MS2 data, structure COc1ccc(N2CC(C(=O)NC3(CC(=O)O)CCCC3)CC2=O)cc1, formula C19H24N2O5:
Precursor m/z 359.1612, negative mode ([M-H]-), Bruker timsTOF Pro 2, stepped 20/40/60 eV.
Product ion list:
- 70.0305 <6>
- 98.0252 <86>
- 142.0878 <10>
- 164.0715 <2>
- 233.0930 <19>
- 359.1612 <100>
